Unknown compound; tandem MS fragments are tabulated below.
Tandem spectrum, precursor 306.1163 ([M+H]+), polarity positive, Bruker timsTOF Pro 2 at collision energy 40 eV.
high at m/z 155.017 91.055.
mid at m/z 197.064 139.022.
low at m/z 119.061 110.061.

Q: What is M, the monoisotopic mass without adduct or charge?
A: 305.1086
Q: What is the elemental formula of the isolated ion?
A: C16H20NO3S+
Q: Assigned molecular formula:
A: C16H19NO3S
Q: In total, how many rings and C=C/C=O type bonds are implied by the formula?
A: 8
Q: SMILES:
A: Cc1ccc(S(=O)(=O)CCCOc2ccc(C)nc2)cc1
